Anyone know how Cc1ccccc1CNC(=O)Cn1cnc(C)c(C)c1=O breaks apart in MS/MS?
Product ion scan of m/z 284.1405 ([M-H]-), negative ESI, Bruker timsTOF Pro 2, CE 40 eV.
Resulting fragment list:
Peak	MZ	Rel. Int.
1	81.0451	23
2	82.0179	814
3	95.0626	75
4	107.0621	63
5	110.0619	27
6	123.0564	1000
7	137.0717	408
Ion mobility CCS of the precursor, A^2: 173.9
